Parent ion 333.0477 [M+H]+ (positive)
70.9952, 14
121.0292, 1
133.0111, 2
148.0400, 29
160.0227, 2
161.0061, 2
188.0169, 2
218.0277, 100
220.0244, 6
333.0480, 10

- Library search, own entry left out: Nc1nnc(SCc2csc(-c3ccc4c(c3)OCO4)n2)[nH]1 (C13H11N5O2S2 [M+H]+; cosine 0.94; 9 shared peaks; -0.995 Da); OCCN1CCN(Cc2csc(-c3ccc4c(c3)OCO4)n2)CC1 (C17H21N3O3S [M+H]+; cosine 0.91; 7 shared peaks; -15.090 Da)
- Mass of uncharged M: 332.0402
- Based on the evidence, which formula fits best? C14H12N4O2S2
- Which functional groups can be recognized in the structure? thioether, benzene ring, thiazole
- Proposed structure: O1COc2ccc(-c3nc(CSc4nncn4C)cs3)cc21
- Structure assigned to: 3-({[2-(1,3-dioxaindan-5-yl)-1,3-thiazol-4-yl]methyl}sulfanyl)-4-methyl-4H-1,2,4-triazole
- MS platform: Bruker timsTOF Pro 2
- Collision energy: stepped 20/40/60 eV
- CCS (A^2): 171.9
